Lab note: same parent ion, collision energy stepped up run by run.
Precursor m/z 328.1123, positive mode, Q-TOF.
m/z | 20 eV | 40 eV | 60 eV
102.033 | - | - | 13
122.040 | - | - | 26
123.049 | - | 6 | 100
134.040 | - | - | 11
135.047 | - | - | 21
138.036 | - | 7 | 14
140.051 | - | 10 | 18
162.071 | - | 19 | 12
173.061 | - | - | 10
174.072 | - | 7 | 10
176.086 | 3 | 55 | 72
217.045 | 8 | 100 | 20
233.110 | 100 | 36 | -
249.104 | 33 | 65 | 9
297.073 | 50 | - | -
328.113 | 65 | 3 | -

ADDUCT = [M+H]+
FRAGMENTS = 297.073 C13H14FN2O3S+, 217.045 C8H10FN2O2S+, 176.086 C11H11FN+, 174.072 C11H9FN+, 162.071 C10H9FN+, 134.040 C8H5FN+, 122.040 C7H5FN+, 102.033 C7H4N+
FORMULA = C14H18FN3O3S
SMILES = CNS(=O)(=O)c1ccc(N2CCC3(CNC(=O)C3)C2)c(F)c1
